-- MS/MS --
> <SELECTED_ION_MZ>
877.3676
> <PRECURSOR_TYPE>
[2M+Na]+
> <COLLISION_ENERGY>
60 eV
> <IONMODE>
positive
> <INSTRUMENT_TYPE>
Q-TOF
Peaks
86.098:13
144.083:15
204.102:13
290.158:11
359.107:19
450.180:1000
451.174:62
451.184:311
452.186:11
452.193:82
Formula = C26H25N3O3
Groups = amide, benzene ring, piperidine, imidazole
Smiles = O=C(c1cccc(OCc2ccccc2)c1)N1CCC(n2c(=O)[nH]c3ccccc32)CC1
